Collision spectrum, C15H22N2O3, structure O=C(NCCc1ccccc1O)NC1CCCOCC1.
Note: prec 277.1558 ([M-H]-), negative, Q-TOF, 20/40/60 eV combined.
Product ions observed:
106.041 <3>; 107.050 <19>; 119.050 <51>; 136.077 <100>; 277.153 <2>
